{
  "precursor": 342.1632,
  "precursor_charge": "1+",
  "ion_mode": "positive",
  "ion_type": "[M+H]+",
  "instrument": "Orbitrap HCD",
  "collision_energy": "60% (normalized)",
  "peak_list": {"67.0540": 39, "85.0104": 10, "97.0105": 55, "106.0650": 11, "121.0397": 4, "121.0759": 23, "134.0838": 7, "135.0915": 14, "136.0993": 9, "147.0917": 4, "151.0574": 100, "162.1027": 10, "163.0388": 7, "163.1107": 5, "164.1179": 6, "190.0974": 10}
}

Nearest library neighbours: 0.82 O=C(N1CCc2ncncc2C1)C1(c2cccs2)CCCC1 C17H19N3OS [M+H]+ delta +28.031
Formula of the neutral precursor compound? C19H23N3OS
Give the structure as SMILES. O=C(N1CCn2nc3c(c2C1)CCC3)C1(c2cccs2)CCCC1
